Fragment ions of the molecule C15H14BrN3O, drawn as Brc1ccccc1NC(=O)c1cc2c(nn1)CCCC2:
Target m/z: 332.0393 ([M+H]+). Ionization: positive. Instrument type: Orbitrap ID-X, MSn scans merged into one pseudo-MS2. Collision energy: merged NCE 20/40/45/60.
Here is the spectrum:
51.0229 / 89
67.0540 / 31
77.0384 / 74 <C6H5+>
79.0540 / 239 <C6H7+>
80.0493 / 22
91.0540 / 36
95.0490 / 57
103.0540 / 150
105.0697 / 274
106.0649 / 52
107.0727 / 77
118.0649 / 25 <C8H8N+>
133.0758 / 71 <C8H9N2+>
134.0836 / 136 <C8H10N2+>
135.0915 / 49 <C8H11N2+>
136.0755 / 42
169.9599 / 76 <C6H5BrN+>
314.0283 / 55 <C15H13BrN3+>
332.0389 / 999 <C15H15BrN3O+>
